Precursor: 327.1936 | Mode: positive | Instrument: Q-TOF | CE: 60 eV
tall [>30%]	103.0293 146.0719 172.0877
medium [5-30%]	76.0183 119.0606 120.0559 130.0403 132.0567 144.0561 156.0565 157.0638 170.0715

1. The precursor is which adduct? [M+H]+
2. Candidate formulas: C17H22N6O (+2.5 ppm), C13H27FN2O6 (+3.1 ppm), C16H26N2O5 (+6.6 ppm); 33 CHNOPSFCl formulas within 10 ppm
3. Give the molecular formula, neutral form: C17H22N6O
4. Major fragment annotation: 172.0877 C10H10N3+, 156.0565 C9H6N3+, 146.0719 C8H8N3+, 144.0561 C8H6N3+, 130.0403 C7H4N3+, 120.0559 C6H6N3+, 119.0606 C7H7N2+, 103.0293 C6H3N2+
5. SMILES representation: CC(C)(C)c1nc(CN2CCN(c3cc(C#N)ccn3)CC2)no1
